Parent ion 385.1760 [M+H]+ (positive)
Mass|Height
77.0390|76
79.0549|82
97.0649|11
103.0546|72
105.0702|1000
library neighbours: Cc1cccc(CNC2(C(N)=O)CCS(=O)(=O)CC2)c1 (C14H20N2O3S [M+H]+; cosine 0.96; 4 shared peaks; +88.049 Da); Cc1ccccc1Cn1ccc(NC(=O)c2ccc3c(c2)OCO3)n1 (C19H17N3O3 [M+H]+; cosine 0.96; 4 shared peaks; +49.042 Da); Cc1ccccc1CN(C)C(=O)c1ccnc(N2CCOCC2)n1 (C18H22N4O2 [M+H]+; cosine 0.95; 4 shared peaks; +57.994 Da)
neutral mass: 384.1685
formula: C21H24N2O5
groups: carboxylic acid, amide, methoxy, benzene ring, pyridine
smiles: c1(C)cccc(Cn2cccc(C(=O)NCC3(OC)CC(C(=O)O)C3)c2=O)c1
instrument: Bruker timsTOF Pro 2
collision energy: 60 eV
ccs: 200.4
